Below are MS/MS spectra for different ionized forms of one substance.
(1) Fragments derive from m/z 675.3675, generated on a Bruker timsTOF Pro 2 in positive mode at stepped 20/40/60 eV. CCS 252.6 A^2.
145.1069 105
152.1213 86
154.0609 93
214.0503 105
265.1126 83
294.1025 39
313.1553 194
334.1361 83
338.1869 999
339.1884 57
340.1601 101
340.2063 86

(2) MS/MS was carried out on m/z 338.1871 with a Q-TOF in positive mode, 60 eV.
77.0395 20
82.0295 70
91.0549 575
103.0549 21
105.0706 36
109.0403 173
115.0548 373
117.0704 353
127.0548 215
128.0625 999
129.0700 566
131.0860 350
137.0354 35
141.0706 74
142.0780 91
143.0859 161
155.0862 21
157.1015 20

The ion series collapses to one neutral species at 337.1801 from 675.3675 as [2M+H]+, 337.1798 from 338.1871 as [M+H]+.
{"formula": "C20H23N3O2", "fragments": "from the [M+H]+ precursor, 129.0700 C10H9+, 128.0625 C10H8+, 117.0704 C9H9+, 115.0548 C9H7+, 91.0549 C7H7+", "smiles": "COc1cc(C(=O)N2CCCC3(CCCc4ccccc43)C2)ncn1"}
